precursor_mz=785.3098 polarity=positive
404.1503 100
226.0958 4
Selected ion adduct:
[2M+Na]+
Formula:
C20H20FN5O2
MS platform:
Bruker timsTOF Pro 2
CE:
stepped 20/40/60 eV
Collision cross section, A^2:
255.4
